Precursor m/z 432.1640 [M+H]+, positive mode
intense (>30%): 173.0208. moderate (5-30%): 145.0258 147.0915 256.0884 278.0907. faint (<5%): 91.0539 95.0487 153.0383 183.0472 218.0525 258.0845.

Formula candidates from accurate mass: C21H20F3N5O2 (-0.4 ppm), C16H26FN7O2S2 (-1.4 ppm), C26H25NO3S (+2.8 ppm), C13H27F2N7O3S2 (-4.1 ppm); 82 CHNOPSFCl formulas within 5 ppm
Molecular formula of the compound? C21H20F3N5O2
Which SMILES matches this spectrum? CC(C)c1cc(=O)nc(-n2nc(C3CC3)cc2NC(=O)c2ccccc2C(F)(F)F)[nH]1
Instrument: Orbitrap ID-X
CE: 60% (normalized)
